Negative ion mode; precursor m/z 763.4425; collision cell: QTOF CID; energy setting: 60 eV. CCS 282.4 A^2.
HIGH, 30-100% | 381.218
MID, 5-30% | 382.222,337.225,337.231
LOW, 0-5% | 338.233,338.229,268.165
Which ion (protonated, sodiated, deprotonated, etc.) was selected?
[2M-H]-
Formula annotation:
C23H30N2O3
Annotate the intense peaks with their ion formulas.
381.218 C23H29N2O3-; 337.231 C22H29N2O-
Resolved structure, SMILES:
O=C(O)c1ccc(CN2CCN(C(=O)C34CC5CC(CC(C5)C3)C4)CC2)cc1
Compound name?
4-{[4-(adamantane-1-carbonyl)piperazin-1-yl]methyl}benzoic acid
